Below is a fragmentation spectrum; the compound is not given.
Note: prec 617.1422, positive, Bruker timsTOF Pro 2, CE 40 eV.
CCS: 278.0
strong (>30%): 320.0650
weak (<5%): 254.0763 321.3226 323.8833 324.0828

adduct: [2M+Na]+
neutral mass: 297.0768
formula: C14H16ClNO4
rdbe: 7
groups: carboxylic acid; amide; benzene ring; pyrrolidine; aryl chloride
smiles: CC1(C(=O)O)CCCN1C(=O)COc1ccc(Cl)cc1
